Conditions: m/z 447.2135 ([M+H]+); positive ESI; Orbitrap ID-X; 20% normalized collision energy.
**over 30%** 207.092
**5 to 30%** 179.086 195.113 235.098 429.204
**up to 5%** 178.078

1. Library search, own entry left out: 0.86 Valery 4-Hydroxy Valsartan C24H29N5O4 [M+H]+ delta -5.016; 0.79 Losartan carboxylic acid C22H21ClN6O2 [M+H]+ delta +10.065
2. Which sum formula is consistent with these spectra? C24H26N6O3
3. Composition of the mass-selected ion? C24H27N6O3+
4. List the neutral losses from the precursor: H2O (water) to 429.204
5. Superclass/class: Biphenyls and derivatives
6. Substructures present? carboxylic acid; alcohol; benzene ring; imidazole
7. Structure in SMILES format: CCCc1nc(C(C)(C)O)c(C(=O)O)n1Cc1ccc(-c2ccccc2-c2nn[nH]n2)cc1
8. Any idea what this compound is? Olmesartan
